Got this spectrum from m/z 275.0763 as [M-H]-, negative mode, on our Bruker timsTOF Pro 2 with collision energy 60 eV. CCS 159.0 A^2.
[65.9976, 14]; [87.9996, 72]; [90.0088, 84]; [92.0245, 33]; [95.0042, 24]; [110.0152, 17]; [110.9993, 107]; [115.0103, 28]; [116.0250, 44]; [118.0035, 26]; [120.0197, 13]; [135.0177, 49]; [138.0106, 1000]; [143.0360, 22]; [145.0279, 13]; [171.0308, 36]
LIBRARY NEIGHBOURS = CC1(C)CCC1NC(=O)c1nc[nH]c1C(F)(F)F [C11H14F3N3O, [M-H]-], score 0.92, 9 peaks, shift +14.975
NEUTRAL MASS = 276.0834
CANDIDATE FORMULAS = C10H11F3N4O2 (+0.6 ppm), C13H10F2N4O (+4.7 ppm), C9H15F3O6 (+5.4 ppm), C10H14F2N4OS (-7.5 ppm); 33 CHNOPSFCl formulas within 10 ppm
FORMULA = C10H11F3N4O2
FRAGMENTS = 171.0308 C8H3N4O-, 138.0106 C5HFN3O-, 135.0177 C4H2F3N2-, 116.0250 C6H2N3-, 92.0245 C4H2N3-, 90.0088 C4N3-
RDBE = 6
SMILES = CN1CC(NC(=O)c2nc[nH]c2C(F)(F)F)CC1=O
